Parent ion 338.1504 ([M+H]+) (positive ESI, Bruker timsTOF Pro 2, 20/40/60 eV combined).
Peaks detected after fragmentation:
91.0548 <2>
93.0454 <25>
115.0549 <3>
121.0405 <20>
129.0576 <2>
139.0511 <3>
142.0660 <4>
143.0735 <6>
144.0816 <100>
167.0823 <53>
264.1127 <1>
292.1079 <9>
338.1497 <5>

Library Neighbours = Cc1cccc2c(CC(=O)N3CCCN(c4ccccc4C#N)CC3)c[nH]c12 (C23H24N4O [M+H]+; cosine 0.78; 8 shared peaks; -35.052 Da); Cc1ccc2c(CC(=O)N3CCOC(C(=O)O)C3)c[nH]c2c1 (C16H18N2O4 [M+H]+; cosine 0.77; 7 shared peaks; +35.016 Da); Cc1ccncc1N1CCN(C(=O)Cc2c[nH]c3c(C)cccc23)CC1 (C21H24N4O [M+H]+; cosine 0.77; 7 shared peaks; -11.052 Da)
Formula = C19H19N3O3
Precursor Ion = C19H20N3O3+
Groups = ester; amide; benzene ring; pyridine; indole
Smiles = CCOC(=O)c1ncccc1NC(=O)Cc1c[nH]c2c(C)cccc12
Name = ethyl 3-[2-(7-methyl-1H-indol-3-yl)acetamido]pyridine-2-carboxylate
